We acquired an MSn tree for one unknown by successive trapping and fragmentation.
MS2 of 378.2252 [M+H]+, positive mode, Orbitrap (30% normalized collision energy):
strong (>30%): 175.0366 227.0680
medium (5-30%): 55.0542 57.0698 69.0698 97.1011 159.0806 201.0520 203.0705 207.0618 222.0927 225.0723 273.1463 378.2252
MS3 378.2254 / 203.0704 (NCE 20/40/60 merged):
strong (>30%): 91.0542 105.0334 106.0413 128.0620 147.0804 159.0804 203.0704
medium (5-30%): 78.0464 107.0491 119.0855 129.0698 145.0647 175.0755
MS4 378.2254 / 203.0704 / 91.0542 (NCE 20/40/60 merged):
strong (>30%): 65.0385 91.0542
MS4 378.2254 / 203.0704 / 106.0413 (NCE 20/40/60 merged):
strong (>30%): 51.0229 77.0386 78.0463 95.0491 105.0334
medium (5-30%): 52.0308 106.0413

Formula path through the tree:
C19H31F3NO3+, minus C7H20F3N gives C12H11O3+
Question: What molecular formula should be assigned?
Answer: C19H30F3NO3
Question: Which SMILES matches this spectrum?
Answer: CCCCCCCOc1ccc(CCC(N)(CO)CO)cc1C(F)(F)F
Question: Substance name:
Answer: Amiselimod
